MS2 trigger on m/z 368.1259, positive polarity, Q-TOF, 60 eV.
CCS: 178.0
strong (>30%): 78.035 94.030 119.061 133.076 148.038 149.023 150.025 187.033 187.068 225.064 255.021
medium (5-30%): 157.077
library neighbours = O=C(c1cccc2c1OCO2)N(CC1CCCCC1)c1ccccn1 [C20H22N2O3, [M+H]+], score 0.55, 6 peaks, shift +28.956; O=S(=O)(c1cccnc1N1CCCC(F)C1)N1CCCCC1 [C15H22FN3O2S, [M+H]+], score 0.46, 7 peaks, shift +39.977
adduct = [M+H]+
formula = C14H20F3N3O3S
precursor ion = C14H21F3N3O3S+
rdbe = 5
smiles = CC(C)NS(=O)(=O)c1cccnc1N1CCC(O)(C(F)(F)F)CC1
